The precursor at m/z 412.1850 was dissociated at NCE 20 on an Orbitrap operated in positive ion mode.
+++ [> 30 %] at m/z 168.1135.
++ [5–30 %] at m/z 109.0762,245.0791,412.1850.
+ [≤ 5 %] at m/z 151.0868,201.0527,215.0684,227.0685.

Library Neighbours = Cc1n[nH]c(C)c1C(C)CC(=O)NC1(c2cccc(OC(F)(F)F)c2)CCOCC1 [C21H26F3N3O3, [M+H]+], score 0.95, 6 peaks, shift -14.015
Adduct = [M+H]+
Formula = C20H24F3N3O3
Precursor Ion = C20H25F3N3O3+
Fragments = 245.0791 C12H12F3O2+; 168.1135 C8H14N3O+; 109.0762 C6H9N2+
Rdbe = 9
Smiles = Cc1c(CCC(=O)NC2(c3cccc(OC(F)(F)F)c3)CCOCC2)cnn1C
Name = 3-(1,5-dimethyl-1H-pyrazol-4-yl)-N-{4-[3-(trifluoromethoxy)phenyl]oxan-4-yl}propanamide
